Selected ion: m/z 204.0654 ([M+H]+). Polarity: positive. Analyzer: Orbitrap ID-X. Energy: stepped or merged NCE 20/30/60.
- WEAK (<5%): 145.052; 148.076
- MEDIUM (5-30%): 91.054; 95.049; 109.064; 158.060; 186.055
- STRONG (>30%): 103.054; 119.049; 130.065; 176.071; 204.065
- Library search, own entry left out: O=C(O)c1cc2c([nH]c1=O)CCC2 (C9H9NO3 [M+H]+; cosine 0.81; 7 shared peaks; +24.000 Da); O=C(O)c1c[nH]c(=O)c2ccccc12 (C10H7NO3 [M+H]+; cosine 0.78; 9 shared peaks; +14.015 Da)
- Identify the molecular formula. C11H9NO3
- Which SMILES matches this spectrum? c1cc(C)ccc1-c1ocnc1C(=O)O
